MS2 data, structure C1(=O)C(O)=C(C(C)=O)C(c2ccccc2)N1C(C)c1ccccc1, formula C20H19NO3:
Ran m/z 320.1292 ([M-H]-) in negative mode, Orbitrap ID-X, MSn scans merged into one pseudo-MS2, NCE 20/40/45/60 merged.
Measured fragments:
**BIG PEAKS [> 30 %]** 145.0656 / 320.1292
**MID-SIZE PEAKS [5–30 %]** 41.0031 / 103.0554 / 117.0707 / 130.0422 / 131.0500 / 173.0606
**SMALL PEAKS [≤ 5 %]** 143.0502 / 200.0345
